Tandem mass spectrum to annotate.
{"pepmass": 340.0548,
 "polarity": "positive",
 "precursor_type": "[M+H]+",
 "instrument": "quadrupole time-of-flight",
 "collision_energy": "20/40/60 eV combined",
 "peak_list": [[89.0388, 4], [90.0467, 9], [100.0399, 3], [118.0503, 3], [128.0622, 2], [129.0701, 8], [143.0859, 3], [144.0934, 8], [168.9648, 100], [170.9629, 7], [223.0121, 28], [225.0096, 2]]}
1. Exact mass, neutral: 339.0470
2. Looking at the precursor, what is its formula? C15H19BrNO3+
3. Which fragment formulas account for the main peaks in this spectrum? 223.0121 C11H12Br+, 168.9648 C7H6Br+, 144.0934 C11H12+, 118.0503 C4H8NO3+, 100.0399 C4H6NO2+
4. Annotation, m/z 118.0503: C4H8NO3+
5. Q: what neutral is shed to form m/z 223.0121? C4H7NO3
6. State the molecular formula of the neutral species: C15H18BrNO3
7. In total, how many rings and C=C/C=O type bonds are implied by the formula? 7
8. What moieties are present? carboxylic acid; amide; benzene ring; aryl bromide
9. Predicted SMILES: CC(C(=O)O)C(=O)NC(c1ccc(Br)cc1)C1CCC1
